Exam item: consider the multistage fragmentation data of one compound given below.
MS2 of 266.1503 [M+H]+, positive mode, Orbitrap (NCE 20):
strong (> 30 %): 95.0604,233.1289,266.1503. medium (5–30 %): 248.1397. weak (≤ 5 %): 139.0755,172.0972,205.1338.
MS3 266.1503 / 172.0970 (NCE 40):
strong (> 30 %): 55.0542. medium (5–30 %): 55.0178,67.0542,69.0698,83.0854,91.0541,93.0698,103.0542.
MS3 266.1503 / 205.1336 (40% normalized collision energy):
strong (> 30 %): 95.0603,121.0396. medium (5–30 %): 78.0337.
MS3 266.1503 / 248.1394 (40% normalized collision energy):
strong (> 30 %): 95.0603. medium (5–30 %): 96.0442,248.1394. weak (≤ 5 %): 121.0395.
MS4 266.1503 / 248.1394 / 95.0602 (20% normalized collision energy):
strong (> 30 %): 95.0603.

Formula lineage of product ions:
C13H20N3O3+, minus C5H6N2 gives C8H14NO3+
C13H20N3O3+, minus CH3NO2 gives C12H17N2O+
C13H20N3O3+, minus H2O gives C13H18N3O2+, minus C8H11NO2 gives C5H7N2+
formula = C13H19N3O3
class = Organoheterocyclic compounds > Pyridines and derivatives
name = pyroxamide
smiles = O=C(CCCCCCC(=O)Nc1cccnc1)NO
